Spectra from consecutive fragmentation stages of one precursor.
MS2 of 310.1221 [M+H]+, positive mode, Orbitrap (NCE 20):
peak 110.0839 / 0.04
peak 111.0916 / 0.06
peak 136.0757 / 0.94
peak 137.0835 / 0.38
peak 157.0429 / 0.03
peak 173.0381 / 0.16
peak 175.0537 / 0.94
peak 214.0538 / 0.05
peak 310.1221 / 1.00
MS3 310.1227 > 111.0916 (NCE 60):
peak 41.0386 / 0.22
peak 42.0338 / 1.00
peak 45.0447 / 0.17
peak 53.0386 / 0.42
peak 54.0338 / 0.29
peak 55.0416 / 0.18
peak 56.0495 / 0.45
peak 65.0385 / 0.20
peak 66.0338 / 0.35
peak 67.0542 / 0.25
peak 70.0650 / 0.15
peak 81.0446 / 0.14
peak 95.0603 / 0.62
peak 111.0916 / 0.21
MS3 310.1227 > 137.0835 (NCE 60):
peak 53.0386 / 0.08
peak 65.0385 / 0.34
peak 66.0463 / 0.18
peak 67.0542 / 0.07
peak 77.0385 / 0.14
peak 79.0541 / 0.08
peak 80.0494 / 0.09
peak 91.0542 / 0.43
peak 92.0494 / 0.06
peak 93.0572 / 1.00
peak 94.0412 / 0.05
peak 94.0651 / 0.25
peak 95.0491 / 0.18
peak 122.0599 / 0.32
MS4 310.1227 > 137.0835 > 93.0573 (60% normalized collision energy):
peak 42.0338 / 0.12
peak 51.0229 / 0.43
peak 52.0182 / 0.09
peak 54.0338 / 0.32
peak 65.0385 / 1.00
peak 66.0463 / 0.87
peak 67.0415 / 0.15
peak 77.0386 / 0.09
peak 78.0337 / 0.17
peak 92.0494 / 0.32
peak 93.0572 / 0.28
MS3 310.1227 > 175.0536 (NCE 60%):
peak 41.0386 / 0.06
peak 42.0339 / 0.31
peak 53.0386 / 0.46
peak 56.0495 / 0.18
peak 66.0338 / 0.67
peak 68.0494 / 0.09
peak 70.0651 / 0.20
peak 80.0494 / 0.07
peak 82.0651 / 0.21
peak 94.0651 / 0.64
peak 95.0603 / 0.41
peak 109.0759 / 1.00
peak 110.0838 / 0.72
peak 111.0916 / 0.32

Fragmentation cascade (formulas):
C14H20N3O3S+ -(C8H9NO3S)-> C6H11N2+
C14H20N3O3S+ -(C6H9N2O2S)-> C8H11NO+ -(C2H4O)-> C6H7N+
C14H20N3O3S+ -(C8H9NO)-> C6H11N2O2S+
Question: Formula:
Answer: C14H19N3O3S
Question: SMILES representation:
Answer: CCc1ccc(O)c(NS(=O)(=O)c2c(C)nn(C)c2C)c1
